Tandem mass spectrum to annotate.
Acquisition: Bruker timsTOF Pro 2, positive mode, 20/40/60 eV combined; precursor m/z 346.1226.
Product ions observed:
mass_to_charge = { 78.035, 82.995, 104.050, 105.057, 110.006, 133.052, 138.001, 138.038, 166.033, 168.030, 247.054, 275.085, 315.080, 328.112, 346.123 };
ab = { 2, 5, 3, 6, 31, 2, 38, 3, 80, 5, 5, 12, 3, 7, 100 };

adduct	[M+H]+
formula	C17H19N3O3S
smiles	CCSc1ccc(C(=O)Nc2cccc(OCC(=O)NC)c2)cn1
